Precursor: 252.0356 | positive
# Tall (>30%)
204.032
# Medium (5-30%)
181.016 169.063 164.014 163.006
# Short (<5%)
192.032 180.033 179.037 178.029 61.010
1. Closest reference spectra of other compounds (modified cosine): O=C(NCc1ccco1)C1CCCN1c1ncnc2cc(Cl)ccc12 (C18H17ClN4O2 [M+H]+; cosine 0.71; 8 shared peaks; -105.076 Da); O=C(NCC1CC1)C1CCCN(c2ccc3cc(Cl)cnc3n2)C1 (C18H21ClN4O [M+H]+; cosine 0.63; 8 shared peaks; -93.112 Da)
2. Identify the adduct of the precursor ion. [M+H-H2O]+
3. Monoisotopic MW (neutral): 269.0390
4. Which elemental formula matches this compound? C11H12ClN3OS
5. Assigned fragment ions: 204.032 C10H7ClN3+, 169.063 C10H7N3+, 163.006 C8H4ClN2+
6. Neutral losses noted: CH4S (methanethiol) to 204.032
7. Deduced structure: C[S+]([O-])CCNc1ccc2cc(Cl)cnc2n1
8. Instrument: Orbitrap ID-X
9. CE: NCE 60%
